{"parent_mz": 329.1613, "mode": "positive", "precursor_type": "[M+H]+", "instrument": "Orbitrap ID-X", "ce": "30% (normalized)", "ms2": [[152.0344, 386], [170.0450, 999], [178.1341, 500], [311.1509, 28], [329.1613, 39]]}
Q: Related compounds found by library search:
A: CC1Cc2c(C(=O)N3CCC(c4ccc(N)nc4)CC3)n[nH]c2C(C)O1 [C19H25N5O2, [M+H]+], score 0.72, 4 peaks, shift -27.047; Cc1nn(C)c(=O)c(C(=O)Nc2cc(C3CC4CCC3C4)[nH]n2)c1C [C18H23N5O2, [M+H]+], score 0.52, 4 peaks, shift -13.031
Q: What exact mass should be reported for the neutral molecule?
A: 328.1535
Q: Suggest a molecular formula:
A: C17H20N4O3
Q: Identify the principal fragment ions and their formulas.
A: 178.1341 C10H16N3+; 152.0344 C7H6NO3+
Q: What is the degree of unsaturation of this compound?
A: 10
Q: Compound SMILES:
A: COc1cc[nH]c(=O)c1C(=O)Nc1cc(C2CC3CCC2C3)[nH]n1
